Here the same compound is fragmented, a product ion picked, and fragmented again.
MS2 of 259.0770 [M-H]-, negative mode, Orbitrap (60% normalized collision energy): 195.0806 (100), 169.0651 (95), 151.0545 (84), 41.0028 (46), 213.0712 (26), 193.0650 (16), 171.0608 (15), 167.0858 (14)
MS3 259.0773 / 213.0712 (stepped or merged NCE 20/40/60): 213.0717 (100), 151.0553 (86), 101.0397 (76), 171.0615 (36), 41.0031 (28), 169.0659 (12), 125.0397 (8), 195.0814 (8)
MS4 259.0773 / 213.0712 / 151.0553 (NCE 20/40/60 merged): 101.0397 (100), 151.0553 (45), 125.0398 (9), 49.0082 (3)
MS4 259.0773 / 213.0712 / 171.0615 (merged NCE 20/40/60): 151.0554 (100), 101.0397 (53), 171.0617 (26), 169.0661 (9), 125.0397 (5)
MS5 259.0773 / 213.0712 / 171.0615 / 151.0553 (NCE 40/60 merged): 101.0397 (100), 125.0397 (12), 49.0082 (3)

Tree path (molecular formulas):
C15H12FO3-, minus CH2O2 gives C14H10FO-, minus C2H3FO gives C12H7-
C15H12FO3-, minus CH2O2 gives C14H10FO-, minus C2H2O gives C12H8F-, minus FH gives C12H7-
formula	C15H13FO3
smiles	Fc1cc(C(C)(O)C(=O)O)ccc1-c1ccccc1
